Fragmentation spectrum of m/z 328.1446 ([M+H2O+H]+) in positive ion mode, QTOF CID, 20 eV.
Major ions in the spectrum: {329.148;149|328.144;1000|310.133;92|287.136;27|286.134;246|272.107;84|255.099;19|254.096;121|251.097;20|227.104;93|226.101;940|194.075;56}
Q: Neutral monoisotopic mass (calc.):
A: 309.1259
Q: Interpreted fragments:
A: 310.133 C13H20N5O2S+, 226.101 C10H16N3OS+, 194.075 C9H12N3S+
Q: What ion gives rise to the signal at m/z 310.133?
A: C13H20N5O2S+
Q: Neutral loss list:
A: H2O (water) to 310.133
Q: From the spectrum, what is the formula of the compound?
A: C13H19N5O2S
Q: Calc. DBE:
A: 7
Q: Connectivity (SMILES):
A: COC1CC(c2nnc(C)o2)N(c2nc(C(C)C)ns2)C1
